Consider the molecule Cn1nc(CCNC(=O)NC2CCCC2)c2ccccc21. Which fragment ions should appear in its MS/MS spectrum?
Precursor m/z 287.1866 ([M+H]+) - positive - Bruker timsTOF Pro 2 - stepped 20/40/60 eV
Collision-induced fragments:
[77.0392=3%, 86.0970=2%, 92.0501=3%, 106.0660=2%, 115.0552=3%, 117.0582=6%, 118.0535=3%, 119.0612=10%, 130.0659=3%, 144.0691=13%, 159.0926=100%, 176.1192=37%, 202.0982=54%, 287.1874=5%]
